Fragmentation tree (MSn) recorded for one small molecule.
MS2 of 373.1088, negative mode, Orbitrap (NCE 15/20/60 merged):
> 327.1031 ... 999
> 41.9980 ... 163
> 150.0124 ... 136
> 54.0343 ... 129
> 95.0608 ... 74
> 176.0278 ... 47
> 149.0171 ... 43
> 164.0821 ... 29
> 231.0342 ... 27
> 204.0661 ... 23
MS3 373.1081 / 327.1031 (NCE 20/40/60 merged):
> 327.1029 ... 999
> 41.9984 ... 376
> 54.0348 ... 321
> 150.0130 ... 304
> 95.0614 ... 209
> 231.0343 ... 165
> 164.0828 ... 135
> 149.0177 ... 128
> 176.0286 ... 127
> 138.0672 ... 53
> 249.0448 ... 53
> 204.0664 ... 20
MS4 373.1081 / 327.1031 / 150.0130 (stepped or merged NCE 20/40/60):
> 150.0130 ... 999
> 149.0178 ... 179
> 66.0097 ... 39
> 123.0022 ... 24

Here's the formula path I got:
C16H17N6O3S-, minus CH2O2 gives C15H15N6OS-, minus C9H11N3O gives C6H4N3S-
Adduct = [M+HCOO]-
Formula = C15H16N6OS
Smiles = c1(C(=O)NC2CN(c3ncnc4ccsc34)C2)cc(C)nn1C
